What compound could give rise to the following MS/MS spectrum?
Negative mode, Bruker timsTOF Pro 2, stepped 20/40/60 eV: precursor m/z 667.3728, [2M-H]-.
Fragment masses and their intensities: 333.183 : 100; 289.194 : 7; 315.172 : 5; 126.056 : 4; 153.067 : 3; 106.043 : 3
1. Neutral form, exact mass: 334.1893
2. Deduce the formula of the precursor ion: C36H51N4O8-
3. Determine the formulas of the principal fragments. 333.183 C18H25N2O4-; 315.172 C18H23N2O3-; 289.194 C17H25N2O2-; 153.067 C7H9N2O2-; 126.056 C6H8NO2-
4. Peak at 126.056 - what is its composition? C6H8NO2-
5. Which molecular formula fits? C18H26N2O4
6. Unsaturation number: 7
7. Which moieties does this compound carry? carboxylic acid; amide; tertiary amine; benzene ring; pyrrolidine
8. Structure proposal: CC(C)Oc1ccc(CCNC(=O)CN2CCCC2C(=O)O)cc1
9. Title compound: 1-[({2-[4-(propan-2-yloxy)phenyl]ethyl}carbamoyl)methyl]pyrrolidine-2-carboxylic acid
